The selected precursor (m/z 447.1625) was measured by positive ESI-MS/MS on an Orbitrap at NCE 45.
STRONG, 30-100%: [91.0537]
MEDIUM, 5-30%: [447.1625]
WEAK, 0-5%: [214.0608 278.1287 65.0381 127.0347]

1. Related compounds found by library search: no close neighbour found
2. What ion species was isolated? [M+H]+
3. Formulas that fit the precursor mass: C25H20F2N4O2 (-0.5 ppm), C19H30N2O6S2 (+1.6 ppm), C13H28Cl2N8O5 (-1.7 ppm); 116 CHNOPSFCl formulas within 5 ppm
4. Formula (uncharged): C25H20F2N4O2
5. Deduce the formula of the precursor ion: C25H21F2N4O2+
6. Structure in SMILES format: O=C(NCc1ccc(F)cc1F)c1ccc2c(c1)nc1n2CCN(Cc2ccccc2)C1=O
